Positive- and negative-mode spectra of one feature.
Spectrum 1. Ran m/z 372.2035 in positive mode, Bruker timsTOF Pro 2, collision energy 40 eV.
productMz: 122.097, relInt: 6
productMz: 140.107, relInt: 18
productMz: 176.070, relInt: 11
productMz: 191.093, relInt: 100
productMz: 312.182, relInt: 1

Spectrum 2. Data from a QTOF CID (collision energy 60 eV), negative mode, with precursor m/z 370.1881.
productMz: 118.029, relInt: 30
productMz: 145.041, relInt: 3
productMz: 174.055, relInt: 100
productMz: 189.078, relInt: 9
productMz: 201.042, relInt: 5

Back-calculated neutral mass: 371.1962 from 372.2035 as [M+H]+; 371.1954 from 370.1881 as [M-H]-.
What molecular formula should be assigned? C19H25N5O3. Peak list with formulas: from the [M+H]+ precursor, 191.093 C9H11N4O+; 140.107 C8H14NO+; 122.097 C8H12N+. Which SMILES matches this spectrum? COc1ccccc1-c1nnc(NC(=O)CCC2CCN(C(C)=O)CC2)[nH]1.
